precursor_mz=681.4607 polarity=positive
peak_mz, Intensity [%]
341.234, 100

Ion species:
[2M+H]+
Chemical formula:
C20H28N4O
Assigned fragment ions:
341.234 C20H29N4O+
Enter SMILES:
CCCn1cc(CNc2ccc(C(=O)N3CCCCC3C)cc2)cn1
Compound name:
4-(2-methylpiperidine-1-carbonyl)-N-[(1-propyl-1H-pyrazol-4-yl)methyl]aniline
Instrument:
Bruker timsTOF Pro 2
CE:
20 eV
Collision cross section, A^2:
270.0
